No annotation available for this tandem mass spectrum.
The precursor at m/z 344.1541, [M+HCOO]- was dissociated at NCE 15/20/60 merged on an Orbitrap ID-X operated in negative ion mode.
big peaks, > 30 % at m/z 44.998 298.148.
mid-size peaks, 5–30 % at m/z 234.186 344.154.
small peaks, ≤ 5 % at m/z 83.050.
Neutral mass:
299.1555
Best-matching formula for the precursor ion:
C16H26NO5S-
Annotated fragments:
298.148 C15H24NO3S-, 234.186 C15H24NO-
Fragment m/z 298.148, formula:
C15H24NO3S-
Which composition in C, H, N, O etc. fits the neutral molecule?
C15H25NO3S
Functional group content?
amide, sulfone
Structure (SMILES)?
CCC(NC(=O)CC1C=CS(=O)(=O)C1)C1CCCCC1
